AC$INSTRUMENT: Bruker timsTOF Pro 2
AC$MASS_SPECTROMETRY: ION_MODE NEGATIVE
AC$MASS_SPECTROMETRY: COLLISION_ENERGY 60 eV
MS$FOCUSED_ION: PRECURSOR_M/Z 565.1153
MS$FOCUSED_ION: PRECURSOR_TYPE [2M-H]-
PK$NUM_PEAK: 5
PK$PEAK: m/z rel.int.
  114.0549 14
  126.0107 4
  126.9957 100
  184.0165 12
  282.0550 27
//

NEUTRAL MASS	283.0611
FORMULA	C13H14ClNO4
SMILES	O=C(O)C1CCN(C(=O)COc2ccccc2Cl)C1
